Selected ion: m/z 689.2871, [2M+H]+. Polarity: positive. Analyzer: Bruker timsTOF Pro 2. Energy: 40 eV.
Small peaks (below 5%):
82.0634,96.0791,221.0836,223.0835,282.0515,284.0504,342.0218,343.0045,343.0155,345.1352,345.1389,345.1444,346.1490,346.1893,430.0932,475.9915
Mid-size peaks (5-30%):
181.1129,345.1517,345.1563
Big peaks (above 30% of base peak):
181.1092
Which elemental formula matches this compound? C16H17FN6O2
Major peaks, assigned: 82.0634 C5H8N+
Inferred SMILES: C1CC(O)(Cn2ccnn2)CN1Cc1nc(-c2ccccc2F)no1
